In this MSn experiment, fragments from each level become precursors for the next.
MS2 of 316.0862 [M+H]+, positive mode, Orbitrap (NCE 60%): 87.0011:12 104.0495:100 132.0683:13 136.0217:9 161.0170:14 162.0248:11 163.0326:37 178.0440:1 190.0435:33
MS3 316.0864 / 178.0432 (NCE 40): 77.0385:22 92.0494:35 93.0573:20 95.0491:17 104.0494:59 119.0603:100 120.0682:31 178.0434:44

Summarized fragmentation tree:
C14H14N5O2S+, minus C6H6N2O2 gives C8H8N3S+
Predicted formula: C14H13N5O2S. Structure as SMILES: Cc1cc(NC(=O)CSc2ncnn2-c2ccccc2)no1. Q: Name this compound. N-(5-methyl-3-isoxazolyl)-2-[(1-phenyl-1H-1,2,4-triazol-5-yl)sulfanyl]acetamide.
